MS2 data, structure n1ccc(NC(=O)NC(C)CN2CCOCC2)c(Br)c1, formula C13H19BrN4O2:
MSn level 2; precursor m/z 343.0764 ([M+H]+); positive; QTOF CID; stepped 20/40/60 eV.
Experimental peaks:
strong (>30%): 128.108 145.134 256.009 343.077
medium (5-30%): 119.024 171.114 172.971 198.951
weak (<5%): 91.029 120.032
CCS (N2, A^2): 170.7
